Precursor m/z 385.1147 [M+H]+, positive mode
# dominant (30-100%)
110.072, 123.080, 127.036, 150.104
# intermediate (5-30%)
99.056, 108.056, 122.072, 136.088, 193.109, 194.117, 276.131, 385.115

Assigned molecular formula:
C16H18F2N4O3S
Major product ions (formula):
127.036 C7H5F2+
What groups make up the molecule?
lactam; sulfonamide; benzene ring; pyrazole; aryl fluoride
Library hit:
1-(2,6-difluorophenyl)-N-[1-(1-methyl-1H-pyrazol-5-yl)-2-oxopiperidin-3-yl]methanesulfonamide
What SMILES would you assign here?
Cn1nccc1N1CCCC(NS(=O)(=O)Cc2c(F)cccc2F)C1=O
MS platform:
Bruker timsTOF Pro 2
Which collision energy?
40 eV
Collision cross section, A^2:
182.8
